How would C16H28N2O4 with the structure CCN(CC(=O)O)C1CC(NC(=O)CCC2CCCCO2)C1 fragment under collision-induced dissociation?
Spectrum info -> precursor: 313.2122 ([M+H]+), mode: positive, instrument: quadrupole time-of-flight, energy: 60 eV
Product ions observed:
Major (30-100%): 79.054; 81.070; 82.065; 85.029; 95.086; 97.065. Moderate (5-30%): 67.054; 70.066; 77.038; 80.050; 93.070; 97.089; 99.081; 123.082. Minor (0-5%): 110.097; 156.102.
CCS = 183.3
